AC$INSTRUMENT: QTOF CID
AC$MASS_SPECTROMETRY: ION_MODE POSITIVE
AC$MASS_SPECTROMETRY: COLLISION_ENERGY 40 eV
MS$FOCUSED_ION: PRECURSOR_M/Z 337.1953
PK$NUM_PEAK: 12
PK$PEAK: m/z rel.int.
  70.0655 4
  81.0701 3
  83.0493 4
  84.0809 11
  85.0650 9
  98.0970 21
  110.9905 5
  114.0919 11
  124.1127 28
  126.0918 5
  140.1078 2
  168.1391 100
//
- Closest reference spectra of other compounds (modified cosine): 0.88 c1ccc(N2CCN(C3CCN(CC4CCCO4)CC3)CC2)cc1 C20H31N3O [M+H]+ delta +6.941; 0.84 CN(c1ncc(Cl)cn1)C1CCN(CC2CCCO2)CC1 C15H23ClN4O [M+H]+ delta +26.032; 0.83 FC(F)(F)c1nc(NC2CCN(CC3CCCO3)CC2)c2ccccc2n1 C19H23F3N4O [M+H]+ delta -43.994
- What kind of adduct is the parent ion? [M+H]+
- Which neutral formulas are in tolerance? C18H25F5 (+1.1 ppm), C18H28N2O2S (+2.6 ppm), C23H25FO (-2.7 ppm), C10H25ClN10O (-6.3 ppm), C20H29ClO2 (+7.2 ppm); 32 CHNOPSFCl formulas within 10 ppm
- Formula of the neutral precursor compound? C18H28N2O2S
- Translate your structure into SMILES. CCCN(C(=O)c1cccs1)C1CCN(CC2CCCO2)CC1
